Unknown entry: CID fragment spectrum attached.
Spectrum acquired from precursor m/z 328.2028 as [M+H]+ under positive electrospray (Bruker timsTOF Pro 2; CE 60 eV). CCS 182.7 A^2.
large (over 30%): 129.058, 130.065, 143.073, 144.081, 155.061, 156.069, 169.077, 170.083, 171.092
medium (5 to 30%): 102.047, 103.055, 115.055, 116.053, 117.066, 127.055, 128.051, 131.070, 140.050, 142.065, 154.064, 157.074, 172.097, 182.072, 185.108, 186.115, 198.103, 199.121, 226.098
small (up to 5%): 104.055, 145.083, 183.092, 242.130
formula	C19H25N3O2
smiles	CCC1(C)COCCN1C(=O)c1cc(N(C)C)c2ccccc2n1
